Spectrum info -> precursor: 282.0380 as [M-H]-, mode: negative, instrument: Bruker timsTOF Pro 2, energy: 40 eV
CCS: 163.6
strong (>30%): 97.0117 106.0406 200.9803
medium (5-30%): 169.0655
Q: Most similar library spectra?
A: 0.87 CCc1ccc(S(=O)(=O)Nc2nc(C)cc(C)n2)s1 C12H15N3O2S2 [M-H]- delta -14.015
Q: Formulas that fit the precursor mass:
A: C11H13N3O2S2 (+1.3 ppm), C9H15FNO4PS (+3.3 ppm), C6H13F4N3OS2 (+5.9 ppm), C9H4F3N7O (+8.2 ppm), C9H12F3N3S2 (+9.9 ppm); 45 CHNOPSFCl formulas within 10 ppm
Q: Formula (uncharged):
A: C11H13N3O2S2
Q: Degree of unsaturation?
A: 7
Q: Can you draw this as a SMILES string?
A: Cc1cc(C)nc(NS(=O)(=O)c2ccc(C)s2)n1
Q: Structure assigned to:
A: N-(4,6-dimethylpyrimidin-2-yl)-5-methylthiophene-2-sulfonamide
